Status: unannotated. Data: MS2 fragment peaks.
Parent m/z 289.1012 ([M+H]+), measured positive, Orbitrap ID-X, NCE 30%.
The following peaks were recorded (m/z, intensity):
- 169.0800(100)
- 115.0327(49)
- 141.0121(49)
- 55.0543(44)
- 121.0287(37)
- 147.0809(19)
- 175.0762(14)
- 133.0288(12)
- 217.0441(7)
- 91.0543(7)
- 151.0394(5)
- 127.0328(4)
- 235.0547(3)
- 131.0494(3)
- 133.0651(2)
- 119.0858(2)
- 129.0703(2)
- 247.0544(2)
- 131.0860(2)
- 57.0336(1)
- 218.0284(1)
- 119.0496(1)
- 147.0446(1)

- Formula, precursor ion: C15H17N2O2S+
- Annotate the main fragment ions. 147.0809 C10H11O+, 141.0121 C5H5N2OS+, 121.0287 C7H5O2+, 115.0327 C4H7N2S+, 55.0543 C4H7+
- Fragment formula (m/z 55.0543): C4H7+
- Predicted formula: C15H16N2O2S
- Moieties: amide, benzene ring, thiazole
- Suggested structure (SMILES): Cc1cnc(NC(=O)c2ccccc2OCC2CC2)s1
